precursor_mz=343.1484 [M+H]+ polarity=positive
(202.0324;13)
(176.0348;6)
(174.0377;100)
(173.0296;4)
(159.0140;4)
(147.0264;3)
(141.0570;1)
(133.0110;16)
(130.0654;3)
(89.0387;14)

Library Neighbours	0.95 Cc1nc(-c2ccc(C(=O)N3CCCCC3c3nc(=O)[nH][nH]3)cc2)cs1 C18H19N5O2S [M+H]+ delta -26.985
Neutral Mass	342.1402
Formula	C19H22N2O2S
Fragments	202.0324 C11H8NOS+, 174.0377 C10H8NS+, 89.0387 C7H5+
Smiles	c1c(C(=O)N2CCC3(CCCOC3)C2)cccc1-c1csc(C)n1
Instrument	Bruker timsTOF Pro 2
Collision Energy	60 eV
Ccs	177.9
